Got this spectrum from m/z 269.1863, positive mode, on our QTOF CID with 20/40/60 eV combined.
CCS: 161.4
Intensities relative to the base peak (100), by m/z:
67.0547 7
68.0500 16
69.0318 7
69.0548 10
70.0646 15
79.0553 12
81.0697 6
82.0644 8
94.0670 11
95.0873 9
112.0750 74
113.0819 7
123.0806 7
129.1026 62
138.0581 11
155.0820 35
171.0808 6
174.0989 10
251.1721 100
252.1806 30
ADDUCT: [M+H]+
FORMULA: C14H24N2O3
PRECURSOR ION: C14H25N2O3+
FRAGMENTS: 155.0820 C7H11N2O2+; 129.1026 C6H13N2O+; 112.0750 C6H10NO+
SMILES: O=C(N)CC1CCN(C(=O)CC2(O)CCCCC2)C1
